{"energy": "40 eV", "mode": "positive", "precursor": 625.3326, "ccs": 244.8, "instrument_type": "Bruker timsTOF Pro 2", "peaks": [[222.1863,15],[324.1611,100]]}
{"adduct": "[2M+Na]+", "formula": "C15H27NO3S", "precursor_ion": "C30H54N2NaO6S2+", "smiles": "C1CCC(CC(=O)N(C(C)CS(C)(=O)=O)C2CC2)CC1", "name": "2-cyclohexyl-N-cyclopropyl-N-(1-methanesulfonylpropan-2-yl)acetamide"}
